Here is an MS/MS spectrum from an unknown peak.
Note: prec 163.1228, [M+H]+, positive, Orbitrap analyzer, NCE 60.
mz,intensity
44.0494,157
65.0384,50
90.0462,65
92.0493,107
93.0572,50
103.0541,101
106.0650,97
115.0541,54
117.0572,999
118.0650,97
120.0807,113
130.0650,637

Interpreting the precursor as [M+H]+ gives M = 163.1228 - 1.0073, i.e. 162.1155 Da.
At 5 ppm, C10H14N2 stands as the lone formula (error -1.1 ppm, RDBE 5).
Main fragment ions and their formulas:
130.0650 C9H8N+, loss of CH7N
120.0807 C8H10N+, loss of C2H5N
117.0572 C8H7N+, loss of C2H8N
103.0541 C8H7+, loss of C2H8N2
44.0494 C2H6N+, loss of C8H9N
Interpreted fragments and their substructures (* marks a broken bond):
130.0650 *CCC=Cc1cccnc1
120.0807 *CC=Cc1cccnc1
117.0572 *CC=Cc1cccnc1
Pathway, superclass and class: Alkaloids > Nicotinic acid alkaloids
Which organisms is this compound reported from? Duboisia hopwoodii
Answer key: Metanicotine (C10H14N2); SMILES CNCCC=Cc1cccnc1
